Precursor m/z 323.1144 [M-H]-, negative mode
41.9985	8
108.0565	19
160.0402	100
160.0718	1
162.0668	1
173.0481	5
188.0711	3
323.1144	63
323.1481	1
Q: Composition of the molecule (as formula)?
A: C17H16N4O3
Q: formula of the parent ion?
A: C17H15N4O3-
Q: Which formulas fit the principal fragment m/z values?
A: 160.0402 C9H6NO2-; 108.0565 C5H6N3-; 41.9985 CNO-
Q: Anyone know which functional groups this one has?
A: amide; imide; benzene ring; pyrimidine
Q: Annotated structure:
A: Cc1ccc2c(c1)C(=O)N(C(C)C(=O)Nc1ccnc(C)n1)C2=O
Q: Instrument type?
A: Orbitrap ID-X
Q: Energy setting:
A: stepped or merged NCE 20/30/60
